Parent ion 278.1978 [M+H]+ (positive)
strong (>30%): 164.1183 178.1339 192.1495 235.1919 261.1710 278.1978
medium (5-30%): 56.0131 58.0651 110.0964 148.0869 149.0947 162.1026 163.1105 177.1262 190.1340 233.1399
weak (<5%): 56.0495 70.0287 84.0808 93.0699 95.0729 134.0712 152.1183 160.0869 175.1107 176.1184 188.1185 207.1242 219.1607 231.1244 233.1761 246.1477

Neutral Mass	277.1903
Formula	C14H23N5O
Neutral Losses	H3N (ammonia) to 261.1710; CHNO (isocyanic acid) to 235.1919
Rdbe	6
Smiles	CC(C)(C)c1ccnc(N2CCCN(C(N)=O)CC2)n1
Name	4-(4-tert-butylpyrimidin-2-yl)-1,4-diazepane-1-carboxamide
Instrument	Orbitrap ID-X, MSn scans merged into one pseudo-MS2
Collision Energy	stepped or merged NCE 20/30/40/60
